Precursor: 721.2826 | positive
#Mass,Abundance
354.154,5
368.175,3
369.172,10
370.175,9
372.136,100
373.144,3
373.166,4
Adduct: [2M+Na]+
Formula: C17H23N3O3S
Instrument: Bruker timsTOF Pro 2
Collision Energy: 20 eV
Ccs: 255.8
